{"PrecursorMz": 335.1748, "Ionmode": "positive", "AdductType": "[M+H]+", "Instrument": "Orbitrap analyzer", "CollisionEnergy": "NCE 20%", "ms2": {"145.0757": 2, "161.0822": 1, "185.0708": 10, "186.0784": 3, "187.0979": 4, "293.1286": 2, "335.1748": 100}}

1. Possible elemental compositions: C21H22N2O2 (-1.8 ppm), C16H22F4N2O (+2.1 ppm), C15H27ClF4O (-3.4 ppm), C8H21F3N8O3 (-4.0 ppm), C16H25F3N2S (-4.6 ppm); 19 CHNOPSFCl formulas within 5 ppm
2. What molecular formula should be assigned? C21H22N2O2
3. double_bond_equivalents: 12
4. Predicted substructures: amide, benzene ring, pyridine
5. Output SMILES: Cc1ccc(C(C)C)c(OCC(=O)Nc2cccc3ncccc23)c1
